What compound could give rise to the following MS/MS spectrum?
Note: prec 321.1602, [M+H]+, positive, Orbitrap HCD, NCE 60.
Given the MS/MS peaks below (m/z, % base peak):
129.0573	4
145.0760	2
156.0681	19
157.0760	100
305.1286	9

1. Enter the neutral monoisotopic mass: 320.1525
2. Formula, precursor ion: C20H21N2O2+
3. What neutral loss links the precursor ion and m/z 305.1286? CH4
4. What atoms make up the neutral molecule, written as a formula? C20H20N2O2
5. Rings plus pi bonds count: 12
6. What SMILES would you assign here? COc1cc2c(cc1OC)CN(c1ccnc3ccccc13)CC2
